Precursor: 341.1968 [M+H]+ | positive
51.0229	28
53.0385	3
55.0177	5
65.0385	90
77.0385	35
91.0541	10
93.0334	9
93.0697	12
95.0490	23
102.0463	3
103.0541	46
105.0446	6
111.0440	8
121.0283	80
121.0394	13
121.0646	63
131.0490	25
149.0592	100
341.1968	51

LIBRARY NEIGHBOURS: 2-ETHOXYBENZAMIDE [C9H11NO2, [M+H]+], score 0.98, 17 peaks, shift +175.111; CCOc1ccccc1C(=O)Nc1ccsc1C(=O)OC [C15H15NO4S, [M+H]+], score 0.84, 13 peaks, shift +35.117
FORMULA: C19H24N4O2
RDBE: 10
NAME: 4-(5-CYCLOPROPYL-4H-1,2,4-TRIAZOL-3-YL)-1-(2-ETHOXYBENZOYL)PIPERIDINE
SMILES: CCOc1ccccc1C(=O)N1CCC(c2nc(C3CC3)n[nH]2)CC1
INSTRUMENT: Orbitrap ID-X, MSn scans merged into one pseudo-MS2
COLLISION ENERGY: NCE 20/30/40/60 merged
